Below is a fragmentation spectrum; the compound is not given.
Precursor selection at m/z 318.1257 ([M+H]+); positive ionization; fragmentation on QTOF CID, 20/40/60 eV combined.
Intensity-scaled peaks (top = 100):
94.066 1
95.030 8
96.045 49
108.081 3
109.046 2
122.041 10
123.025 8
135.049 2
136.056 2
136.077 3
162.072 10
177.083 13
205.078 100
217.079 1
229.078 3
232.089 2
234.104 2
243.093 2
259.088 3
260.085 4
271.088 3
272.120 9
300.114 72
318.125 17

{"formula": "C16H16FN3O3", "groups": "amide, alcohol, benzene ring, aryl fluoride", "smiles": "C=CC(O)C(=O)N1CC(C)(c2nnc(-c3cccc(F)c3)o2)C1", "name": "1-{3-[5-(3-fluorophenyl)-1,3,4-oxadiazol-2-yl]-3-methylazetidin-1-yl}-2-hydroxybut-3-en-1-one"}
